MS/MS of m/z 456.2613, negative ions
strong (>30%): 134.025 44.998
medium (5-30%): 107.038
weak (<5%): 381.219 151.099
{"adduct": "[M+HCOO]-", "neutral_mass": "411.2634", "formula": "C23H33N5O2", "fragments": "134.025 C7H4NO2-, 107.038 C6H5NO-", "smiles": "C1CN(c2cc(NCCC)ncn2)CCC1CCC(=O)Nc1ccc(OCC)cc1", "instrument": "Orbitrap ID-X", "collision_energy": "60% (normalized)"}
